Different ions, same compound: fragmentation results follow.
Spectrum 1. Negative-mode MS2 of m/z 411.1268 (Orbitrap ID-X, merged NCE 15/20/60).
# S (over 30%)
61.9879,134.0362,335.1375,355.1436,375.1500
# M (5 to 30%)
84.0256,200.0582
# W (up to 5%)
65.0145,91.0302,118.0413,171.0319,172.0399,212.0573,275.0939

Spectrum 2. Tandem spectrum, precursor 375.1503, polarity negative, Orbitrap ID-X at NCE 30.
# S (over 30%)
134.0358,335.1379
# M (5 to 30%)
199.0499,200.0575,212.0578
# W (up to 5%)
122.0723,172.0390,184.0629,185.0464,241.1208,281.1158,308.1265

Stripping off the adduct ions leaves 376.1574 from 411.1268 as [M+Cl]-; 376.1576 from 375.1503 as [M-H]-.
1. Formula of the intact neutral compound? C16H18F2N8O
2. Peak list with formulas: from the [M+Cl]- precursor, 375.1500 C16H17F2N8O-, 355.1436 C16H16FN8O-, 335.1375 C16H15N8O-, 200.0582 C9H6N5O-, 134.0362 C6H4N3O-
3. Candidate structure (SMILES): O=C(Nc1cnn(Cc2nnc3n2CCCC3)c1)c1ccnn1CC(F)F
